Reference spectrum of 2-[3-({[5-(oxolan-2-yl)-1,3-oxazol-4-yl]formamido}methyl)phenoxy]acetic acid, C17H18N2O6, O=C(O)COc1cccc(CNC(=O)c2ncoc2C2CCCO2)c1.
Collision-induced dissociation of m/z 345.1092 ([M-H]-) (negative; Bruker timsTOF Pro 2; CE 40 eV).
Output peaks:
138.0558 <100> [C7H8NO2-]
287.1034 <44> [C15H15N2O4-]
229.0982 <35> [C13H13N2O2-]
148.0397 <34> [C8H6NO2-]
181.0619 <20> [C8H9N2O3-]
122.0609 <17> [C7H8NO-]
259.1088 <14> [C14H15N2O3-]
257.0934 <12> [C14H13N2O3-]
Collision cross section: 261.1
